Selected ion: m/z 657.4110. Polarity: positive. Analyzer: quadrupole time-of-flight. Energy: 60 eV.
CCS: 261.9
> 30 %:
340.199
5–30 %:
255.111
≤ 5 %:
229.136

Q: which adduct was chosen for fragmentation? [2M+Na]+. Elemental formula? C18H27N3O2. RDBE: 7. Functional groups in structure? amide, urea, benzene ring. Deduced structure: Cc1ccc(NC(=O)NC2CCCC2)cc1C(=O)N(C)C(C)C.
